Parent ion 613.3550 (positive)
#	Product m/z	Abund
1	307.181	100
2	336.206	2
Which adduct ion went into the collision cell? [2M+H]+
Give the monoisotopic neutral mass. 306.1744
Deduce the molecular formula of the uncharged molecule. C17H23FN2O2
Instrument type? Bruker timsTOF Pro 2
Which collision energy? 20 eV
CCS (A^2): 249.0
